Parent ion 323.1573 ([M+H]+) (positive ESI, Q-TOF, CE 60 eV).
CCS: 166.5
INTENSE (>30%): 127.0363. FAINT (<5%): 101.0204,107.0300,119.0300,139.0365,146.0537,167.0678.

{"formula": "C17H20F2N2O2", "smiles": "CC1CN(C(=O)C2(c3c(F)cccc3F)CCC2)CC1C(N)=O"}
